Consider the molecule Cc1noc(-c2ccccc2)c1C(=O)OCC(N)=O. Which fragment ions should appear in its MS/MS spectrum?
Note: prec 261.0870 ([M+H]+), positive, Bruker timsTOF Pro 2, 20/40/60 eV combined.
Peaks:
77.040/32 <C6H5+>|91.055/4|
103.055/11|105.035/61|
106.066/5|130.066/11 <C9H8N+>|
186.056/90 <C11H8NO2+>|204.066/100 <C11H10NO3+>|
261.088/51 <C13H13N2O4+>
Collision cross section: 156.7
